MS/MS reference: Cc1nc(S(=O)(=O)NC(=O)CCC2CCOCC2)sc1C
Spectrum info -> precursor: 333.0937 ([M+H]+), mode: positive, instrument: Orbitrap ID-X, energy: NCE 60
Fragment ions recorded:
43.0177 (152) = C2H3O+
53.0384 (1000) = C4H5+
55.0540 (183) = C4H7+
67.0539 (917) = C5H7+
70.9947 (507)
79.0539 (314) = C6H7+
81.0695 (105) = C6H9+
93.0696 (276) = C7H9+
95.0852 (656) = C7H11+
97.0645 (108) = C6H9O+
128.0163 (119) = C5H6NOS+
193.9941 (478)
